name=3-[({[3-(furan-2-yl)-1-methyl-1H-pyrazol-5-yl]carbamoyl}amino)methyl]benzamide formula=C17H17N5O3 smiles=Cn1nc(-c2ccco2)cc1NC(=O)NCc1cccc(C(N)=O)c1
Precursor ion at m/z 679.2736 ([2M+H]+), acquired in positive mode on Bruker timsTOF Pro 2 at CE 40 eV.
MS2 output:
```
164.0822 (7) "C8H10N3O+"
190.0607 (16) "C9H8N3O2+"
323.1143 (15) "C17H15N4O3+"
340.1419 (100) "C17H18N5O3+"
```
